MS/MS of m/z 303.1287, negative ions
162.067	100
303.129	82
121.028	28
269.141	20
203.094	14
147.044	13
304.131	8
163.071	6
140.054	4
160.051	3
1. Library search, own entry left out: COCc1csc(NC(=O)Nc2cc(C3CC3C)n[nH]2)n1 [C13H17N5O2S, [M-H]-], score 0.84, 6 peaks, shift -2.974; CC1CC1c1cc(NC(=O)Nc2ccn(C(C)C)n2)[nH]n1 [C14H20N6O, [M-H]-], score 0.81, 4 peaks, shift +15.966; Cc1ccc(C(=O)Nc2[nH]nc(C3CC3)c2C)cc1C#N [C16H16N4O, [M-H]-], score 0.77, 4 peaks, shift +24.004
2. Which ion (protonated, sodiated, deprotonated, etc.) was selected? [M-H]-
3. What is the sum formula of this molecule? C15H20N4OS
4. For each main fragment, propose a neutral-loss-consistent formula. 162.067 C8H8N3O-, 147.044 C7H5N3O-, 140.054 C7H10NS-, 121.028 C5H3N3O-
5. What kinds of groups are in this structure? amide; pyrazole; thiazole
6. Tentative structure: CC(C)Cc1nc(C(=O)Nc2cc(C3CC3C)n[nH]2)cs1
7. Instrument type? Bruker timsTOF Pro 2
8. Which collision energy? stepped 20/40/60 eV
9. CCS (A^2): 185.9
